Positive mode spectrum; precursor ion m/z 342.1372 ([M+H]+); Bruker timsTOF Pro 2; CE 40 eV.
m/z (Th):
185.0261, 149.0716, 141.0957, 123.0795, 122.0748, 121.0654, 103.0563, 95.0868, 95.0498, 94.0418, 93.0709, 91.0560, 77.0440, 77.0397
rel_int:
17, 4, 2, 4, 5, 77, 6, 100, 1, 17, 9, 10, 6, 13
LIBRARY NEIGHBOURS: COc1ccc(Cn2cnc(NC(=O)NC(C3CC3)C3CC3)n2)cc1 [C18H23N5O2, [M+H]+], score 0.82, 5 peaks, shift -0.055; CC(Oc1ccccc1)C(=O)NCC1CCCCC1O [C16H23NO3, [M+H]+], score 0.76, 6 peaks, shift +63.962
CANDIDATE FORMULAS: C16H23NO5S (+0.7 ppm), C14H25F2NO2S2 (+1.3 ppm), C17H19N5OS (-3.2 ppm), C17H16FN5O2 (+3.3 ppm), C8H19F4N5O5 (-6.8 ppm); 53 CHNOPSFCl formulas within 10 ppm
FORMULA: C16H23NO5S
PRECURSOR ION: C16H24NO5S+
DIAGNOSTIC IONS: 77.0397 = phenyl
SMILES: CCOc1cccc(S(=O)(=O)NCC2CCC(C(=O)O)CC2)c1
NAME: (1r,4r)-4-[(3-ethoxybenzenesulfonamido)methyl]cyclohexane-1-carboxylic acid
